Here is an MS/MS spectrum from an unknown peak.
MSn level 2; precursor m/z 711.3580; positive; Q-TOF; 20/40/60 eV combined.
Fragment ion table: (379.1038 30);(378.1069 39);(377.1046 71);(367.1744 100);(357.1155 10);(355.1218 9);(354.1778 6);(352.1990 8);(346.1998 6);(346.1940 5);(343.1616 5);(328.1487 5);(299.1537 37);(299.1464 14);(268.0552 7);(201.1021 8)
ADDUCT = [2M+Na]+
FORMULA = C18H24N4O3
SMILES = N(C(=O)CCCC1CCOCC1)c1ccc(-n2cc(CO)nn2)cc1
